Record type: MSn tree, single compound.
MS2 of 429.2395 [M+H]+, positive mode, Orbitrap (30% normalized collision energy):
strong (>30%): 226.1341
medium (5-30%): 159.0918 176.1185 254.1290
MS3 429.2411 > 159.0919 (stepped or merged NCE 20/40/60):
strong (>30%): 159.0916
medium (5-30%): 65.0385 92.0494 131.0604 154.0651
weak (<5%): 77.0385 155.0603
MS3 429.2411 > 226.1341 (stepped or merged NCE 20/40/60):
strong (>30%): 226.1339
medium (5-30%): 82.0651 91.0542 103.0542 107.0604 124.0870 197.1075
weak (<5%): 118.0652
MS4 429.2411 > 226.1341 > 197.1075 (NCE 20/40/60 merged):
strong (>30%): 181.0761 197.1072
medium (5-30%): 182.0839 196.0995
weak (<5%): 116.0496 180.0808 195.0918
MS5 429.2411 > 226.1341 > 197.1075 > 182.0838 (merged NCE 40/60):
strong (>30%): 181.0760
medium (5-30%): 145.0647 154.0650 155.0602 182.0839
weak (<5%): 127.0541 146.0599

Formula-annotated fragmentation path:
C25H29N6O+ -(C15H18N4O)-> C10H11N2+
C25H29N6O+ -(C11H13N3O)-> C14H16N3+ -(CH3N)-> C13H13N2+ -(CH3)-> C12H10N2+
Formula: C25H28N6O
Smiles: Cc1cc(C)nc(NC(Cc2ccccc2)C(=O)NCCc2nc3ccccc3n2C)n1
